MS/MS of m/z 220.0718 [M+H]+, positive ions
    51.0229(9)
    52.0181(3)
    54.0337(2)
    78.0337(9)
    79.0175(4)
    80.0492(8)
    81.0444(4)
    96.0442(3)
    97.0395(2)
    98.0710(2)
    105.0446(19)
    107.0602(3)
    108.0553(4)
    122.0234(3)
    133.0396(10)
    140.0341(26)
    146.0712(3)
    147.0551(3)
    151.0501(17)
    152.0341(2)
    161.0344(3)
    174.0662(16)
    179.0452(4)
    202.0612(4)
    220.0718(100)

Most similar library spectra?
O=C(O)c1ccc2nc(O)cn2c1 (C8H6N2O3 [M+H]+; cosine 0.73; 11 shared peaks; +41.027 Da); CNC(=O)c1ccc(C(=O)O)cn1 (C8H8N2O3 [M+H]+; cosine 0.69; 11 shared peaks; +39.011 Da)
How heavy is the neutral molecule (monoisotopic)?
219.0644
Neutral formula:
C10H9N3O3
Fragmentation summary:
174.0662 C9H8N3O+; 140.0341 C6H6NO3+; 80.0492 C5H6N+; 79.0175 C5H3O+; 78.0337 C5H4N+
Groups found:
carboxylic acid, pyridine, pyrazole
What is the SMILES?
Cn1cc(-n2cc(C(=O)O)ccc2=O)cn1
Which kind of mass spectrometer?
Orbitrap ID-X, MSn scans merged into one pseudo-MS2
Collision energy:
NCE 20/40/45/60 merged
